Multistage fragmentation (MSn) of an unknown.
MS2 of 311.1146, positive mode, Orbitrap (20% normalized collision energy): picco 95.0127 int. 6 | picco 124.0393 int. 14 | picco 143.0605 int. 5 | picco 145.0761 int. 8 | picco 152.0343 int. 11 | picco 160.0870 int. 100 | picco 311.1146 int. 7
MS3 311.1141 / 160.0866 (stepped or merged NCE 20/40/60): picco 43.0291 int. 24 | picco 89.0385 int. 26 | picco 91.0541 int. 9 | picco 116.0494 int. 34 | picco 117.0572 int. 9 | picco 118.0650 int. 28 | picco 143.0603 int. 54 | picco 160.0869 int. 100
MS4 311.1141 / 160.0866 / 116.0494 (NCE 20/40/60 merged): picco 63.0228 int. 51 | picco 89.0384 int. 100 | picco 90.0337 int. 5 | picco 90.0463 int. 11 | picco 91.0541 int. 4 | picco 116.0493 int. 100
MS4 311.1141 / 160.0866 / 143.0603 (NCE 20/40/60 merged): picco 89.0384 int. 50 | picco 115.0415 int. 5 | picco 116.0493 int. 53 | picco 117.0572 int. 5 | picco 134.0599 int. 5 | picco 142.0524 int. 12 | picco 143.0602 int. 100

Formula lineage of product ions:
C16H15N4O3+, minus C7H5NO3 gives C9H10N3+, minus CH4N2 gives C8H6N+
C16H15N4O3+, minus C7H5NO3 gives C9H10N3+, minus H3N gives C9H7N2+
How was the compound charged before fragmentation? [M+H]+. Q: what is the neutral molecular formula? C16H14N4O3. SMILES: O=C(CNC(=O)c1ccco1)NN=Cc1c[nH]c2ccccc12.
